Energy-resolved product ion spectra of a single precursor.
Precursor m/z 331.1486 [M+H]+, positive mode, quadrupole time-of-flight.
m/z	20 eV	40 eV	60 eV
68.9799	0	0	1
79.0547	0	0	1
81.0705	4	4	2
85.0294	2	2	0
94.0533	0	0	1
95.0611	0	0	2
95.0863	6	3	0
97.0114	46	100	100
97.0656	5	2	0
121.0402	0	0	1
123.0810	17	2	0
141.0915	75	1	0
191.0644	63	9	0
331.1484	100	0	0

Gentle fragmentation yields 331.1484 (C18H23N2O2S+) as the main ion, while stronger fragmentation makes 97.0114 (C5H5S+) the main ion.
Fragment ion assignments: 191.0644 C10H11N2S+, 141.0915 C8H13O2+, 123.0810 C8H11O+, 97.0114 C5H5S+. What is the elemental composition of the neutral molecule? C18H22N2O2S. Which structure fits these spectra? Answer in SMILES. O=C(CCC1CCCCO1)N(Cc1ccsc1)c1cccnc1. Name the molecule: 3-(oxan-2-yl)-N-(pyridin-3-yl)-N-[(thiophen-3-yl)methyl]propanamide.
